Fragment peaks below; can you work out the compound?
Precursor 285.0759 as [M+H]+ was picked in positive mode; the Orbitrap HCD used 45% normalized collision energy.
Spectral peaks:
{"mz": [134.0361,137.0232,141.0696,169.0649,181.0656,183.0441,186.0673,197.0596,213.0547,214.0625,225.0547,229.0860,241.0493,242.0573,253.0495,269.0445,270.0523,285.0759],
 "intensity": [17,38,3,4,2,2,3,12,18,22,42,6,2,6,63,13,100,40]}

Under [M+H]+, neutral M equals 285.0759 - 1.0073 = 284.0686 Da.
Formula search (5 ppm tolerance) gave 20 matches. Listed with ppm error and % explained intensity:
C7H14FN4O5P +0.1 ppm, 89%
C8H14ClFN4O4 -0.5 ppm, 78%
C16H12O5 +0.5 ppm, 100%
C14H14F2O2S +1.3 ppm, 96%
We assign C16H12O5, which fits the MS/MS peaks best (+0.5 ppm; RDBE = 11).
Identify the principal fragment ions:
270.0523 C15H10O5+, loss of a methyl radical (CH3)
269.0445 C15H9O5+, loss of CH4
253.0495 C15H9O4+, loss of methanol (CH4O)
242.0573 C14H10O4+, loss of C2H3O
225.0547 C14H9O3+, loss of C2H4O2
134.0361 C8H6O2+, loss of C8H7O3
Fragment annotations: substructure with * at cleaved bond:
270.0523 *Oc1cc(-c2coc3cc(O)ccc3c2=O)ccc1O
269.0445 *Oc1cc(-c2coc3cc(O)ccc3c2=O)ccc1O
253.0495 *c1cc(-c2coc3cc(O)ccc3c2=O)ccc1O
Ontology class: Isoflavonoids
The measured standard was 3'-Methoxydaidzein (C16H12O5), SMILES COc1cc(-c2coc3cc(O)ccc3c2=O)ccc1O.
